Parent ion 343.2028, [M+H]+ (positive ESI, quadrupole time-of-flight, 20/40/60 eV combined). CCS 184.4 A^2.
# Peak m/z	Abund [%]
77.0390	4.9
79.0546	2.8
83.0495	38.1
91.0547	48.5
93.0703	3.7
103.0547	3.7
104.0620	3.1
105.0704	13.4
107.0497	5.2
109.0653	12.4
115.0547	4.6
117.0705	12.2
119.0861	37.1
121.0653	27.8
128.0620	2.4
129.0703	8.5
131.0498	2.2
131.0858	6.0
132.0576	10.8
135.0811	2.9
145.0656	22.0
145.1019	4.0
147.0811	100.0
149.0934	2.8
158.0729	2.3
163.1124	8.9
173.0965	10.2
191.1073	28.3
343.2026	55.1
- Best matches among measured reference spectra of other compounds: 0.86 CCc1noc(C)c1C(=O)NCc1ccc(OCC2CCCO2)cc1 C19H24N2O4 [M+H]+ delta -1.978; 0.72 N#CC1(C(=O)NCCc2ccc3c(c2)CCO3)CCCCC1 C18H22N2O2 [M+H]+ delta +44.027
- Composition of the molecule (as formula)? C20H26N2O3
- Give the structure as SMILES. c1ccc(OCC2CCCO2)c(CNCc2noc3c2CCCC3)c1
